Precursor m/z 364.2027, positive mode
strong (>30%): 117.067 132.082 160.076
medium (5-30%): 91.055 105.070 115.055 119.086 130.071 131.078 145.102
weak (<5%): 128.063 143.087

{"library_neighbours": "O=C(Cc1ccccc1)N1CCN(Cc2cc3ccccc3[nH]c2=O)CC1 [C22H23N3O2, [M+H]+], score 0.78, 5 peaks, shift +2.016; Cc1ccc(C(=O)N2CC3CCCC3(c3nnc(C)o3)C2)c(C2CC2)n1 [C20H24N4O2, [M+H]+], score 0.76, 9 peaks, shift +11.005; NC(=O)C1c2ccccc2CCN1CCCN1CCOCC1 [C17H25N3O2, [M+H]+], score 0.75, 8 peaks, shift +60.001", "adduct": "[M+H]+", "neutral_mass": "363.1947", "candidate_formulas": "C16H31Cl2N5 (-0.6 ppm), C22H25N3O2 (+2.1 ppm), C12H23F2N9O2 (+3.2 ppm), C17H31FNO4P (-5.6 ppm), C15H22FN9O (+6.3 ppm); 43 CHNOPSFCl formulas within 10 ppm", "formula": "C22H25N3O2", "smiles": "C(NC(=O)N1CCCc2ccccc2CC1)c1ccc2c(c1)CC(=O)N2C", "instrument": "Bruker timsTOF Pro 2", "collision_energy": "60 eV", "ccs": "187.7"}
